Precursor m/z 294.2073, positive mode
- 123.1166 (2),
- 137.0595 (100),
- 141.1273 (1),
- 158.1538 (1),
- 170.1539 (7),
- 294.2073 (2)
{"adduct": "[M+H]+", "neutral_mass": "293.1991", "formula": "C17H27NO3", "fragments": "170.1539 C10H20NO+, 137.0595 C8H9O2+", "class": "Benzenoids > Phenols", "groups": "amide, phenol, methoxy, benzene ring", "name": "Nordihydrocapsaicin", "smiles": "COc1cc(CNC(=O)CCCCCC(C)C)ccc1O", "main_family": "Solanaceae", "instrument": "Orbitrap ID-X", "collision_energy": "15% (normalized)"}
